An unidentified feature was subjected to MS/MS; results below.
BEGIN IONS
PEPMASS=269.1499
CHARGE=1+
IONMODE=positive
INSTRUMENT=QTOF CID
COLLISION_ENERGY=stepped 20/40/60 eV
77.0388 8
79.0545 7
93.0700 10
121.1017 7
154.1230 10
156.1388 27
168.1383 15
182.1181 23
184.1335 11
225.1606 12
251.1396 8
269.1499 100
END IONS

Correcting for [M+H]+, the parent compound comes out at 269.1499 - 1.0073 = 268.1426 Da.
With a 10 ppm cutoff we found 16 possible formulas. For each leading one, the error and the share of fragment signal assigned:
C13H20N2O4 +1.2 ppm, 100%
C11H22F2N2OS +2.0 ppm, 44%
C14H16N6 -3.8 ppm, 24%
C7H21N6O3P +5.0 ppm, 33%
C11H17FN6O -8.1 ppm, 61%
Fragment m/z 225.1606 (C12H21N2O2+) is derivable from C13H20N2O4 only; C11H17FN6O lacks the atoms for it.
The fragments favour C13H20N2O4 (+1.2 ppm; RDBE 5).
Interpretation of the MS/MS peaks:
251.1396 C13H19N2O3+, loss of water (H2O)
225.1606 C12H21N2O2+, loss of carbon dioxide (CO2)
184.1335 C10H18NO2+, loss of C3H3NO2
182.1181 C10H16NO2+, loss of a serine residue (C3H5NO2)
168.1383 C10H18NO+, loss of C3H3NO3
156.1388 C9H18NO+, loss of C4H3NO3
154.1230 C9H16NO+, loss of C4H5NO3
93.0700 C7H9+, loss of C6H12N2O4
77.0388 C6H5+, loss of C7H16N2O4
Fragment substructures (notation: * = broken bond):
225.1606 *CC(N*)C(=O)N1CCC2(CCOCC2)CC1
184.1335 *C(=O)N1CCC2(CCOCC2)CC1
182.1181 *C(=O)N1CCC2(CCOCC2)CC1
156.1388 *N1CCC2(CCOCC2)CC1
Identified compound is 4-{3-oxa-9-azaspiro[5.5]undecane-9-carbonyl}-1,3-oxazolidin-2-one; C13H20N2O4; O=C1NC(C(=O)N2CCC3(CCOCC3)CC2)CO1
